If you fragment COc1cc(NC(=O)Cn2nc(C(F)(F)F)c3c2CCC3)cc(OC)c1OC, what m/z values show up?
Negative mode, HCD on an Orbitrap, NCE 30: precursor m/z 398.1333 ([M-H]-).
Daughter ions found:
# mz,rel_int,annotation
68.9951,3,CF3-
149.0510,6,C8H6FN2-
167.0578,2,C8H9NO3-
169.0572,15,C8H7F2N2-
175.0479,4,C7H6F3N2-
179.0211,2,
194.0448,58,C9H8NO4-
243.0476,4,
368.0852,50,C16H13F3N3O4-
383.1087,100,C17H16F3N3O4-
398.1315,33,C18H19F3N3O4-
